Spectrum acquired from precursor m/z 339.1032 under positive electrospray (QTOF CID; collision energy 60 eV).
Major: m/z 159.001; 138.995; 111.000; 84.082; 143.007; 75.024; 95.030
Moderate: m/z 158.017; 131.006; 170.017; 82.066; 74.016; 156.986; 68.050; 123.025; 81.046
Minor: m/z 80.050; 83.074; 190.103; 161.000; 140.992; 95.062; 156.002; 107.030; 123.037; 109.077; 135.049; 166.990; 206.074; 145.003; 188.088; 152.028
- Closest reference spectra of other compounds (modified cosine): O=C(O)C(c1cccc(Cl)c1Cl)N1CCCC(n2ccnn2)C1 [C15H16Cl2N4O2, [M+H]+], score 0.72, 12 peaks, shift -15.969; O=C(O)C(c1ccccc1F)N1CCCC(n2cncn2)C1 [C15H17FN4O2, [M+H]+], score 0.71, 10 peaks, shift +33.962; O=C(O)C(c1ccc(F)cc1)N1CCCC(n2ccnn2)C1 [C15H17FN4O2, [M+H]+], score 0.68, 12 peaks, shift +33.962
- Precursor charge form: [M+H]+
- Write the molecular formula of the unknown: C15H16ClFN4O2
- Diagnostic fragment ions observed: 84.082 = tetrahydropyridinium (piperidine type)
- Calc. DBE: 9
- Which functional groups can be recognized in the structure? carboxylic acid, tertiary amine, benzene ring, piperidine, aryl fluoride, aryl chloride
- Identify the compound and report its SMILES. O=C(O)C(c1c(F)cccc1Cl)N1CCCC(n2ccnn2)C1
- What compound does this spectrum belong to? 2-(2-chloro-6-fluorophenyl)-2-[3-(1H-1,2,3-triazol-1-yl)piperidin-1-yl]acetic acid
